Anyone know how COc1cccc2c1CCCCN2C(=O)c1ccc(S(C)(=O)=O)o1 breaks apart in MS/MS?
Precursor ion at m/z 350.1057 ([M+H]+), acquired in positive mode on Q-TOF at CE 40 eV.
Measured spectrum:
strong (>30%): 162.056 [C9H8NO2+]
medium (5-30%): 350.107 [C17H20NO5S+] 296.060 [C13H14NO5S+] 242.119 [C15H16NO2+] 228.067 [C13H10NO3+] 214.123 [C14H16NO+] 213.043 [C12H7NO3+] 200.072 [C12H10NO2+] 185.048 177.116 [C11H15NO+] 172.991 [C6H5O4S+] 148.077 [C9H10NO+] 134.061 [C8H8NO+] 132.045 [C8H6NO+] 111.009 104.050 [C7H6N+]
